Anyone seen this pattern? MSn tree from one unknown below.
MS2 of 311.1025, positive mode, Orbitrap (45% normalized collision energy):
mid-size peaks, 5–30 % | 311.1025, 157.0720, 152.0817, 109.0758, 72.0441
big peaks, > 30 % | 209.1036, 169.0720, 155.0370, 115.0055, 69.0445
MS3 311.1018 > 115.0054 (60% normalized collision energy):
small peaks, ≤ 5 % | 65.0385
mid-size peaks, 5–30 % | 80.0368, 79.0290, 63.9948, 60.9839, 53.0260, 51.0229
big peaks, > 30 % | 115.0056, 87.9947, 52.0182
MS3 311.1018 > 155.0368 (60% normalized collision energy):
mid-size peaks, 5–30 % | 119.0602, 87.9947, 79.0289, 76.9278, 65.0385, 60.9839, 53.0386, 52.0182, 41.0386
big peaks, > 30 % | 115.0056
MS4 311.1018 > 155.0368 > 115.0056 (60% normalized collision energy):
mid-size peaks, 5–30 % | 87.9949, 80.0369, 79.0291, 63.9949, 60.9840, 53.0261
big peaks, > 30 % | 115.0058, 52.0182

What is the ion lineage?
C12H16ClN6O2+ -(C8H12N4O2)-> C4H4ClN2+
C12H16ClN6O2+ -(C5H8N4O2)-> C7H8ClN2+ -(C3H4)-> C4H4ClN2+
{"adduct": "[M+H]+", "formula": "C12H15ClN6O2", "smiles": "COc1nc(OC)nc(N2CC(Cn3cc(Cl)cn3)C2)n1"}
